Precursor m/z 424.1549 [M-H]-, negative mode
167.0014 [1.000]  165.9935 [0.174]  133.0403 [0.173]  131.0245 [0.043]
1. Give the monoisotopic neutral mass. 425.1619
2. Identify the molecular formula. C22H24ClN5O2
3. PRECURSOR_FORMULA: C22H23ClN5O2-
4. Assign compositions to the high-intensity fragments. 167.0014 C7H4ClN2O-; 133.0403 C7H5N2O-; 131.0245 C7H3N2O-
5. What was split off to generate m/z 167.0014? C15H19N3O
6. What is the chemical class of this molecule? Organoheterocyclic compounds > Benzimidazoles
7. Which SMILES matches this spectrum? O=c1[nH]c2ccccc2n1CCCN1CCC(n2c(=O)[nH]c3cc(Cl)ccc32)CC1
8. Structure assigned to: domperidone
9. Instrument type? Orbitrap ID-X
10. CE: NCE 60
